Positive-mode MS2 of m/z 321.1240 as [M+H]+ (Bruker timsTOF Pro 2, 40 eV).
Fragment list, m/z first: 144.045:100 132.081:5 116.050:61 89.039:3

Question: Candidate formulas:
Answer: C14H19F3N2OS (-0.9 ppm), C19H16N2O3 (+2.0 ppm), C11H17F5N2O3 (+2.5 ppm), C12H21FN4OS2 (+8.3 ppm); 57 CHNOPSFCl formulas within 10 ppm
Question: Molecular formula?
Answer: C19H16N2O3
Question: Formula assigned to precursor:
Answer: C19H17N2O3+
Question: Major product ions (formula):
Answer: 144.045 C9H6NO+; 132.081 C9H10N+; 116.050 C8H6N+
Question: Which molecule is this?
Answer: 2-(1H-indole-7-carbonyl)-1,2,3,4-tetrahydroisoquinoline-3-carboxylic acid
Question: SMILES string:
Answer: O=C(O)C1Cc2ccccc2CN1C(=O)c1cccc2cc[nH]c12
